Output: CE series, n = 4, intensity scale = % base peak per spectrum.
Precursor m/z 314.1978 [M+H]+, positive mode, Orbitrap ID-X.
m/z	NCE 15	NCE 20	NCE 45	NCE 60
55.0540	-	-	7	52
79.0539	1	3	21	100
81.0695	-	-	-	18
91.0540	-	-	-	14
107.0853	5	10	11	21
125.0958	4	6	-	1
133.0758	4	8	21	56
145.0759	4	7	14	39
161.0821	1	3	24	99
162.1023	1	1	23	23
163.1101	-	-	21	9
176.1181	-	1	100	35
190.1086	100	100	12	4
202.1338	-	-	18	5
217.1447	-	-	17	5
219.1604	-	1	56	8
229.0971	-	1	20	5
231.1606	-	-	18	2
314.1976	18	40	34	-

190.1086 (C9H12N5+) is most intense at low collision energy but is overtaken by 79.0539 (C6H7+) at high collision energy.
{"fragments": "190.1086 C9H12N5+, 161.0821 C8H9N4+, 107.0853 C8H11+, 91.0540 C7H7+, 81.0695 C6H9+, 79.0539 C6H7+, 55.0540 C4H7+", "formula": "C17H23N5O", "smiles": "Cc1ccc(-n2nnnc2CNC(=O)CCC2CCCC2)cc1"}
